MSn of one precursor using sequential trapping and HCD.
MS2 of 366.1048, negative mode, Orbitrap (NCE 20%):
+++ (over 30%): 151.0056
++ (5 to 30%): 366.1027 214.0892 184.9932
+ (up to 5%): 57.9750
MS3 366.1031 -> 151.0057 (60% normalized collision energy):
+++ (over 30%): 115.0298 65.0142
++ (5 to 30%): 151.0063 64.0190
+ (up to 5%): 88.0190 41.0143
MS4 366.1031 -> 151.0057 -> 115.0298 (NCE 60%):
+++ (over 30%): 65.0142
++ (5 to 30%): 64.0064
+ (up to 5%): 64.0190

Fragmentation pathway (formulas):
C17H21ClN3O2S- -(C10H17NO2S)-> C7H4ClN2- -(ClH)-> C7H3N2-
- How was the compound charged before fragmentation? [M-H]-
- Formula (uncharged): C17H22ClN3O2S
- Elucidated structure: CCCCCCNC(=O)CC1SC(Nc2ccc(Cl)cc2)=NC1=O
